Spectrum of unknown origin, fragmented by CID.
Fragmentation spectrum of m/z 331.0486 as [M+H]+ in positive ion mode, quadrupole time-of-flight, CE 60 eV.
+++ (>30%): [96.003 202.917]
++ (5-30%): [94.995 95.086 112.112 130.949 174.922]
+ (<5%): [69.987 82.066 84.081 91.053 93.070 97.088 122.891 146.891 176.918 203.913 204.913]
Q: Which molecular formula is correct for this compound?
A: C13H19BrN2OS
Q: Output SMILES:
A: Cc1cc(C(=O)N2CCCCC2C(C)N)c(Br)s1
Q: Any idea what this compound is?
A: 1-[1-(2-bromo-5-methylthiophene-3-carbonyl)piperidin-2-yl]ethan-1-amine
